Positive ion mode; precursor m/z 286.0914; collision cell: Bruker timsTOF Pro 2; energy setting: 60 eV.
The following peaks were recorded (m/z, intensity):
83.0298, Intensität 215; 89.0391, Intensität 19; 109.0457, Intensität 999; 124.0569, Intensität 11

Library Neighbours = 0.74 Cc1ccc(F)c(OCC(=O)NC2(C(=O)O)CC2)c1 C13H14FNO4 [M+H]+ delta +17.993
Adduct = [M+H]+
Candidate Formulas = C13H16FNO3S (+2.2 ppm), C12H15NO7 (-2.6 ppm), C8H12ClN9O (-4.2 ppm); 27 CHNOPSFCl formulas within 10 ppm
Formula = C13H16FNO3S
Diagnostic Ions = 109.0457 = fluorobenzyl
Smiles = C(C)(=O)N(Cc1ccccc1F)C1CCS(=O)(=O)C1
